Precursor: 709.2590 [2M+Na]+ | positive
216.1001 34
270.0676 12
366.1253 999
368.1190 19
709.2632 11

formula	C18H21N3O2S
smiles	O=C(Nc1nccc2sccc12)C1CCCN1C(=O)C1CCCC1
instrument	Bruker timsTOF Pro 2
collision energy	20/40/60 eV combined
ccs	269.9
